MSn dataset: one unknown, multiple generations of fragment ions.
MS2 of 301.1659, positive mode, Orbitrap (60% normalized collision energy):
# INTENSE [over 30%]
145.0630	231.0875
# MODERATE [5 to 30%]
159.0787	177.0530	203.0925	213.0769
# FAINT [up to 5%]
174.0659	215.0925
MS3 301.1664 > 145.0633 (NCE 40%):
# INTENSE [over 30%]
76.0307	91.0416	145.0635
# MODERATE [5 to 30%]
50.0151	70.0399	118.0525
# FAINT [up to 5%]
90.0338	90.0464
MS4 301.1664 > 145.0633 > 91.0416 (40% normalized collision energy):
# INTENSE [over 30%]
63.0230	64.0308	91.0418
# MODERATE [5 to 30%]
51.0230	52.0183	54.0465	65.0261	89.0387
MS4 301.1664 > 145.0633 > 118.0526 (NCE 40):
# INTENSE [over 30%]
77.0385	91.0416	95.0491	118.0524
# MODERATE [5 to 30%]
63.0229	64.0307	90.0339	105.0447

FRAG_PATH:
C16H21N4O2+ -(C8H14NO2)-> C8H7N3+ -(C2H2N2)-> C6H5N+
C16H21N4O2+ -(C8H14NO2)-> C8H7N3+ -(CHN)-> C7H6N2+
- What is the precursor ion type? [M+H]+
- Give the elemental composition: C16H20N4O2
- Predicted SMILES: CCC1(C)COCCN1C(=O)c1ccc(-n2cnnc2)cc1
